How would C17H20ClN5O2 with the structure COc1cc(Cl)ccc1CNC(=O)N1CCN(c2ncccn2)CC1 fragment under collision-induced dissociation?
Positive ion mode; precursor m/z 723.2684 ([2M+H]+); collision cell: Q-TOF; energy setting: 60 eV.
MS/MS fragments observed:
- MAJOR, > 30 %: 155.026 [C8H8ClO+], 165.113 [C8H13N4+]
- MODERATE, 5–30 %: 122.070 [C6H8N3+], 122.073, 191.093 [C9H11N4O+], 191.097
- MINOR, ≤ 5 %: 160.078, 163.101
